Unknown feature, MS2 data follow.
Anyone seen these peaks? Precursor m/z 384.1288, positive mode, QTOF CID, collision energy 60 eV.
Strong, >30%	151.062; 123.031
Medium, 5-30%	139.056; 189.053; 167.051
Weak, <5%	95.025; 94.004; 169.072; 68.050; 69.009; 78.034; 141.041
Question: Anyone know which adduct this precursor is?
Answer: [M+H]+
Question: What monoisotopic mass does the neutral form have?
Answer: 383.1205
Question: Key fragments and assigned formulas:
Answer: 189.053 C9H8F3O+; 151.062 C6H7N4O+; 123.031 C4H3N4O+
Question: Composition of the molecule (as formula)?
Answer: C16H16F3N5O3
Question: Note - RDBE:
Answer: 10
Question: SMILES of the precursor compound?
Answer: COC(=O)c1ccc(C(NC(=O)c2nc3n(n2)CCCN3)C(F)(F)F)cc1
Question: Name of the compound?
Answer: methyl 4-[2,2,2-trifluoro-1-({4H,5H,6H,7H-[1,2,4]triazolo[1,5-a]pyrimidin-2-yl}formamido)ethyl]benzoate
